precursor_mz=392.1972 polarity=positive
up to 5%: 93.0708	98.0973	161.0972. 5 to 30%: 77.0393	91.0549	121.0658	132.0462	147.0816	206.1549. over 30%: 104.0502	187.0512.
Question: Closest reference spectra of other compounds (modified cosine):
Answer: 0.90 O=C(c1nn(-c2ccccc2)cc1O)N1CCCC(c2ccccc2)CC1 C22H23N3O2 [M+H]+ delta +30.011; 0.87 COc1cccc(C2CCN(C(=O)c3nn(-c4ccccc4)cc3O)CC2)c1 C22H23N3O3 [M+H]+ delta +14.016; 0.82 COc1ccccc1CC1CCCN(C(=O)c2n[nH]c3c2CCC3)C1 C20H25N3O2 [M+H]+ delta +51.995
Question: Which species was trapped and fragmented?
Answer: [M+H]+
Question: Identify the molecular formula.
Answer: C23H25N3O3
Question: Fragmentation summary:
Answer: 206.1549 C13H20NO+; 187.0512 C10H7N2O2+; 121.0658 C8H9O+; 104.0502 C7H6N+; 77.0393 C6H5+
Question: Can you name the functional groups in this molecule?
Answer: amide, methoxy, benzene ring, piperidine, pyrazole
Question: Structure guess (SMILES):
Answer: COc1ccccc1CC1CCN(C(=O)c2nn(-c3ccccc3)cc2O)CC1
Question: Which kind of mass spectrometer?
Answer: Bruker timsTOF Pro 2
Question: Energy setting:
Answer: 60 eV
Question: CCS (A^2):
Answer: 202.3
